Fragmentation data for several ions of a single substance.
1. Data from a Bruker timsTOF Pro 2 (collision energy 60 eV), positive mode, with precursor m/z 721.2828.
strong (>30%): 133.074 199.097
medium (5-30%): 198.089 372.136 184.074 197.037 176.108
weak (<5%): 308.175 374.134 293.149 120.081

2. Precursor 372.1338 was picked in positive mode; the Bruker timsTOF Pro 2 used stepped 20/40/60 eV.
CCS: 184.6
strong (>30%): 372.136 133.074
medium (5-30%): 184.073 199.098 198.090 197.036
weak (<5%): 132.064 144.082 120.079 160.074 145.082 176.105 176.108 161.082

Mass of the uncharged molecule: 349.1468 from 721.2828 as [2M+Na]+, 349.1446 from 372.1338 as [M+Na]+.
What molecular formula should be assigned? C17H23N3O3S
Main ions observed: from the [2M+Na]+ precursor, 198.089 C11H13NNaO+, 176.108 C11H14NO+, 133.074 C6H10N2Na+
Structure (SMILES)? COc1ccc(C)c2c1N(S(=O)(=O)c1cn(C(C)C)cn1)CCC2
Name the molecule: 8-methoxy-5-methyl-1-{[1-(propan-2-yl)-1H-imidazol-4-yl]sulfonyl}-1,2,3,4-tetrahydroquinoline
